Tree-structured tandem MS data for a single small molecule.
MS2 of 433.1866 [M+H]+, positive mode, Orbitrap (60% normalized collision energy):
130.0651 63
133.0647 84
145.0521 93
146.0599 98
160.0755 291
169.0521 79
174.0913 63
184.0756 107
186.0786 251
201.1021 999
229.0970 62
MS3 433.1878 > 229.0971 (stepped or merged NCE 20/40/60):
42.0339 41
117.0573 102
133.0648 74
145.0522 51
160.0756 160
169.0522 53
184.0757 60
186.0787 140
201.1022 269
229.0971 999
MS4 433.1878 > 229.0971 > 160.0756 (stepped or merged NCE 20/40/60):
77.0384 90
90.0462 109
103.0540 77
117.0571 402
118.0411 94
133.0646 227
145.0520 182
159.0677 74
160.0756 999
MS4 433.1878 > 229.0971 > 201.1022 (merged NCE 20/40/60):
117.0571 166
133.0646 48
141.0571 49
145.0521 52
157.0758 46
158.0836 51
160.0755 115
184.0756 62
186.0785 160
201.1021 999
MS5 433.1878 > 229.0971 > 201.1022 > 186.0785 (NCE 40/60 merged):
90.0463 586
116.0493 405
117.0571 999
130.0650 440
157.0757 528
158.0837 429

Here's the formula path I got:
C24H25N4O4+ -(C11H12N2O2)-> C13H13N2O2+ -(C3H3NO)-> C10H10NO+
C24H25N4O4+ -(C11H12N2O2)-> C13H13N2O2+ -(CO)-> C12H13N2O+ -(CH3)-> C11H10N2O+
- What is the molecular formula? C24H24N4O4
- SMILES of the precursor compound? COc1ccc(-c2n[nH]c(C)c2CC(=O)NC(Cc2c[nH]c3ccccc23)C(=O)O)cc1
- Substance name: (2S)-3-(1H-Indol-3-YL)-2-((2-(3-(4-methoxyphenyl)-5-methyl-1H-pyrazol-4-YL)acetyl)amino)propanoic acid
